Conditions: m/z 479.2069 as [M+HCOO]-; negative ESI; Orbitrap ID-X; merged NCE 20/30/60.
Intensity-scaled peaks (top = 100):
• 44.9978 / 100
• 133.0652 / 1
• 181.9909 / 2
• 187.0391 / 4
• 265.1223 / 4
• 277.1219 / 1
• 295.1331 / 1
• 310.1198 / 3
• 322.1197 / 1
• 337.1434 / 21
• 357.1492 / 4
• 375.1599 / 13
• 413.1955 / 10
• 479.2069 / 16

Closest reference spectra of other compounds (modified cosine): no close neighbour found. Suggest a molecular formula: C24H31FO6. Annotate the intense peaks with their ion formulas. 413.1955 C24H29O6-; 337.1434 C21H21O4-. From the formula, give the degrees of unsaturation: 9. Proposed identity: Triamcinolone acetonide. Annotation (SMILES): CC1(C)OC2CC3C4CCC5=CC(=O)C=CC5(C)C4(F)C(O)CC3(C)C2(C(=O)CO)O1.
